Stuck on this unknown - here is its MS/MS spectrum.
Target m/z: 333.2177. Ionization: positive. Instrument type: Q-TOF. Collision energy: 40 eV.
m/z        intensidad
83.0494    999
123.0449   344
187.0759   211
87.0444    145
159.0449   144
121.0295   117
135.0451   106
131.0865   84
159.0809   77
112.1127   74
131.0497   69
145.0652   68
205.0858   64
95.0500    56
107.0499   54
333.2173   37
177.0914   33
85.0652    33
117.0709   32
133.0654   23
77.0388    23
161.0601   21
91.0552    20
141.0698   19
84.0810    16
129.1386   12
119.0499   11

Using [M+H]+, the arithmetic 333.2177 - 1.0073 gives 332.2104 Da for M.
10 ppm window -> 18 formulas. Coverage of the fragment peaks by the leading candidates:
C12H28N8OS -0.8 ppm, 79%
C19H28N2O3 +1.3 ppm, 100%
C14H29ClN6O +3.9 ppm, 78%
C13H29N6O2P +4.4 ppm, 66%
C15H24N8O +9.4 ppm, 75%
Best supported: C19H28N2O3, mass error +1.3 ppm, RDBE 7.
So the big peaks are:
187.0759 C12H11O2+, loss of C7H18N2O
159.0449 C10H7O2+, loss of C9H22N2O
135.0451 C8H7O2+, loss of C11H22N2O
123.0449 C7H7O2+, loss of C12H22N2O
121.0295 C7H5O2+, loss of C12H24N2O
87.0444 C4H7O2+, loss of C15H22N2O
83.0494 C5H7O+, loss of C14H22N2O2
Fragment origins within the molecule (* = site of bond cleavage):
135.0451 *COc1ccccc1C(*)=O
123.0449 *Oc1ccccc1C(*)=O
121.0295 *Oc1ccccc1C(*)=O
83.0494 *CC1CCCO1
What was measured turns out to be CC(N)C1CCCN(C(=O)c2ccccc2OCC2CCCO2)C1, i.e. C19H28N2O3.
